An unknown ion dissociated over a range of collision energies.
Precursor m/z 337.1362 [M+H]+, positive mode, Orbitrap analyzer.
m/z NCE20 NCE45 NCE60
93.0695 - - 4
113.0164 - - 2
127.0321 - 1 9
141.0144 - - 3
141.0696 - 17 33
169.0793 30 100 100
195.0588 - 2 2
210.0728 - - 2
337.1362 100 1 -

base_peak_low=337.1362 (C20H21N2OS+); base_peak_high=169.0793 (C8H13N2S+)
Fragments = 169.0793 C8H13N2S+; 141.0696 C11H9+
Formula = C20H20N2OS
Smiles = CC1CCc2nc(NC(=O)Cc3cccc4ccccc34)sc2C1
